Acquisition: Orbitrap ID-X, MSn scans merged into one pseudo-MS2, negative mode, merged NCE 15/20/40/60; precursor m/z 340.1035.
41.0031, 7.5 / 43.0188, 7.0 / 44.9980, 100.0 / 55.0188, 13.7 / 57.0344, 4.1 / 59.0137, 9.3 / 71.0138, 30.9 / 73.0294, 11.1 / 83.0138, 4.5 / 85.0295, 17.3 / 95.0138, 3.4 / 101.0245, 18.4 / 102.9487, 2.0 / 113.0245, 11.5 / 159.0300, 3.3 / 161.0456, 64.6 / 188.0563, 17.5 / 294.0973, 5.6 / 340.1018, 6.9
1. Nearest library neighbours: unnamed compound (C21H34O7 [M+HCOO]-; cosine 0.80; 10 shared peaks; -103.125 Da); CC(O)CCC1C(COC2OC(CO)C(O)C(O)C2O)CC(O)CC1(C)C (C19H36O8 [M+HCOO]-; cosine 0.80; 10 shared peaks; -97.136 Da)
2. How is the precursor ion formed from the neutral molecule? [M+HCOO]-
3. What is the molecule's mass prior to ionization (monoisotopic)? 295.1056
4. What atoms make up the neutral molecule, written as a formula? C14H17NO6
5. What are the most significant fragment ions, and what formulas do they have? 161.0456 C6H9O5-; 71.0138 C3H3O2-; 44.9980 CHO2-
6. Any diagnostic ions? 113.0245 = hexuronic-acid or hexose ring fragment, 59.0137 = acetate or sugar cross-ring ion
7. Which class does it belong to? Carbohydrates and carbohydrate conjugates
8. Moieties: alcohol; nitrile; glycoside; benzene ring
9. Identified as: Prulaurasin
10. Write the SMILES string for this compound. C1(O)C(CO)OC(OC(C#N)c2ccccc2)C(O)C1O
11. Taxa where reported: Passiflora edulis, Sambucus nigra, Perilla frutescens, among others
